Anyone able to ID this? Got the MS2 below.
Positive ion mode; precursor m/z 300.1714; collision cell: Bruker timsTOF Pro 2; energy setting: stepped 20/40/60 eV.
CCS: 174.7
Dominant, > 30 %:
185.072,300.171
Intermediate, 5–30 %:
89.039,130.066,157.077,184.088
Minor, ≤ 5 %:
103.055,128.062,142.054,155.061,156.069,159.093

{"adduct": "[M+H]+", "neutral_mass": "299.1634", "precursor_ion": "C17H22N3O2+", "fragments": "185.072 C11H9N2O+, 157.077 C10H9N2+, 130.066 C9H8N+", "formula": "C17H21N3O2", "rdbe": "9", "groups": "amide, benzene ring, pyrazole", "smiles": "Cc1cc(C(=O)NC2COCC2(C)C)ccc1-n1cccn1", "name": "N-(4,4-dimethyloxolan-3-yl)-3-methyl-4-(1H-pyrazol-1-yl)benzamide"}
